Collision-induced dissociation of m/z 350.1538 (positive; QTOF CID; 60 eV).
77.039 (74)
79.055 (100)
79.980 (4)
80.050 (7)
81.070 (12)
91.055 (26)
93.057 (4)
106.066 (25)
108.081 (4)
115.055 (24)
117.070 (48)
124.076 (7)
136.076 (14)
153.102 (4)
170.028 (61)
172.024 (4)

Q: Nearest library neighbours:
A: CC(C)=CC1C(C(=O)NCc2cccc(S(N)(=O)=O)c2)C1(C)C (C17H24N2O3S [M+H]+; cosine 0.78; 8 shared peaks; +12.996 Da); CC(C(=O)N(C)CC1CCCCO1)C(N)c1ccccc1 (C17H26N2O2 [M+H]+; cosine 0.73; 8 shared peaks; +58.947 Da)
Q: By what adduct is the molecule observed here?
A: [M+H]+
Q: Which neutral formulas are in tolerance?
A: C17H23N3O3S (+1.5 ppm), C15H25FNO5P (+3.1 ppm), C11H25F2N3O5S (-5.1 ppm), C9H19F4N7O3 (-5.8 ppm), C10H24FN3O9 (-9.0 ppm); 61 CHNOPSFCl formulas within 10 ppm
Q: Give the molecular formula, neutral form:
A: C17H23N3O3S
Q: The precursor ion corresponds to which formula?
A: C17H24N3O3S+
Q: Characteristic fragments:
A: 91.055 = benzyl/tropylium, 77.039 = phenyl
Q: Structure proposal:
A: CCC(NCc1noc2c1CCCC2)c1cccc(S(N)(=O)=O)c1
